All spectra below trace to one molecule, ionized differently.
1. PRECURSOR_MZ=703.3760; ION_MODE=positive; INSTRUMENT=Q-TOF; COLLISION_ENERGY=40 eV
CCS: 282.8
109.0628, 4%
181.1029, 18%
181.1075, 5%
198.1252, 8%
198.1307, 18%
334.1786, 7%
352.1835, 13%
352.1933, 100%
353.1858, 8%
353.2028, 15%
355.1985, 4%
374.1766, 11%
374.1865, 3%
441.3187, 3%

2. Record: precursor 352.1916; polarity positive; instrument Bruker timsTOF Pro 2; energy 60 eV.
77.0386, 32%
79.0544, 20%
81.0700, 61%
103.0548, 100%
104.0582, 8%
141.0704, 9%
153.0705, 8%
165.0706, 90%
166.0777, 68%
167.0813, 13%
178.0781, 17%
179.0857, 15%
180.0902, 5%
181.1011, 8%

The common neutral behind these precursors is 351.1844 from 703.3760 as [2M+H]+, 351.1843 from 352.1916 as [M+H]+.
Which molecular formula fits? C22H25NO3
Annotated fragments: from the [M+H]+ precursor, 166.0777 C13H10+, 165.0706 C13H9+, 103.0548 C8H7+, 81.0700 C6H9+, 77.0386 C6H5+
Annotated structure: O=C(O)C1CCC(C(=O)NCC(c2ccccc2)c2ccccc2)CC1
